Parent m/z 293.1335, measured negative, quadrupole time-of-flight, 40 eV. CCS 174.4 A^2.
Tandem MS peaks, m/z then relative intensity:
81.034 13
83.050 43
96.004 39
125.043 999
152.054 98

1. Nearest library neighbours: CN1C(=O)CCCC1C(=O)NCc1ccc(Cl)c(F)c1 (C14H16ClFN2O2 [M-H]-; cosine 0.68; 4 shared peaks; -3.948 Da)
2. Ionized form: [M-H]-
3. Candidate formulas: C15H22N2O2S (+2.0 ppm), C13H24FO4P (+3.9 ppm), C17H20F2O2 (-8.0 ppm); 24 CHNOPSFCl formulas within 10 ppm
4. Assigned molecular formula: C15H22N2O2S
5. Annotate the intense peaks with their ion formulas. 152.054 C8H10NS-; 96.004 C5H4S-; 83.050 C5H7O-
6. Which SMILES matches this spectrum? C1CCC(c2ncsc2C(=O)NCC(CO)C2CC2)C1
